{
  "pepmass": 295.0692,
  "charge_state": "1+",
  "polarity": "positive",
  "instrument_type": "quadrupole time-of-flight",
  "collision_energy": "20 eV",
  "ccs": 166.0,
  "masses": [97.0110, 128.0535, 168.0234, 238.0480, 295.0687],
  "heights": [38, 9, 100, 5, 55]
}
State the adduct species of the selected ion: [M+H]+
Which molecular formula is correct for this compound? C12H14N4OS2
Can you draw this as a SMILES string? n1nc(NC(=O)N(C)Cc2cccs2)sc1C1CC1
